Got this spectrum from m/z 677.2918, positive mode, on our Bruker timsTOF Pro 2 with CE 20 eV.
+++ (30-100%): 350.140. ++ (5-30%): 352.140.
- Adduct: [2M+Na]+
- Proposed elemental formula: C16H25NO4S
- Rings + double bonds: 5
